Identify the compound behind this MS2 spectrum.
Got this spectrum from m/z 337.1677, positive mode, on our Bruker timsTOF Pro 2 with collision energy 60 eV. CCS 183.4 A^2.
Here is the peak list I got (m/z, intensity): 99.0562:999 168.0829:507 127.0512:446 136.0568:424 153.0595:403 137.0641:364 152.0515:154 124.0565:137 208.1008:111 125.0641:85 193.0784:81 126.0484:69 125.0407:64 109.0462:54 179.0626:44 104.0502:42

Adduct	[M+H]+
Neutral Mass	336.1598
Fragments	208.1008 C11H13FN2O+; 168.0829 C9H11FNO+; 152.0515 C8H7FNO+; 137.0641 C8H8FN+; 136.0568 C8H7FN+; 125.0641 C7H8FN+; 124.0565 C7H7FN+; 99.0562 C4H7N2O+
Formula	C16H21FN4O3
Smiles	COc1cc(N2CCN(CCN3C(=O)CNC3=O)CC2)ccc1F
